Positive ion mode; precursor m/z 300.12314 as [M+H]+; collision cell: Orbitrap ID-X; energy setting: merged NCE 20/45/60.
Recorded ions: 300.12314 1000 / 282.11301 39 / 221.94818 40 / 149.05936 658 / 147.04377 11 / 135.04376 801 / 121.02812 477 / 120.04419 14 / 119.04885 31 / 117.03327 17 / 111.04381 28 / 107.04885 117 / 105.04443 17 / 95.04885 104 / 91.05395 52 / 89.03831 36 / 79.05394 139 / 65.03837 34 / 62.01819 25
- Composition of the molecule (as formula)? C17H17NO4
- Structure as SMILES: CCOc1ccc(C(=O)NCc2cccc(C(=O)O)c2)cc1
